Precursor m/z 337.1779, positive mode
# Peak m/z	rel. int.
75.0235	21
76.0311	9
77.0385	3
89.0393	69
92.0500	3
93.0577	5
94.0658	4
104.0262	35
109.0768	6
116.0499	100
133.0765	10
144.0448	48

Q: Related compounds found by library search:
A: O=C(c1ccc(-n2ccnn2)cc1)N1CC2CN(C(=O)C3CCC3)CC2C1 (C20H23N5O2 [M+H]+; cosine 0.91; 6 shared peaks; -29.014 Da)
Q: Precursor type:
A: [M+H]+
Q: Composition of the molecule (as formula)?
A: C18H20N6O
Q: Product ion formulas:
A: 144.0448 C9H6NO+; 133.0765 C8H9N2+; 116.0499 C8H6N+; 89.0393 C7H5+; 75.0235 C6H3+
Q: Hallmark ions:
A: 77.0385 = phenyl
Q: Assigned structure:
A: Cc1n[nH]c(C)c1C1CCCN1C(=O)c1ccc(-n2ccnn2)cc1
Q: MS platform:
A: Bruker timsTOF Pro 2
Q: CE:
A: 60 eV
Q: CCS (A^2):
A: 186.2
